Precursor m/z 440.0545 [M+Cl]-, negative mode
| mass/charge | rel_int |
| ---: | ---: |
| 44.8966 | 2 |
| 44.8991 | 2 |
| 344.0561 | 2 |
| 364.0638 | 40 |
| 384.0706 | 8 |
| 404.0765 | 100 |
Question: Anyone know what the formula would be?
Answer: C20H15ClF3N3O
Question: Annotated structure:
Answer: c1cc(C#N)ccc1C1(C2CC2)c2cc(Cl)ccc2NC(=O)N1CC(F)(F)F
Question: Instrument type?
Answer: Orbitrap ID-X
Question: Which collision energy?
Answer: NCE 20%
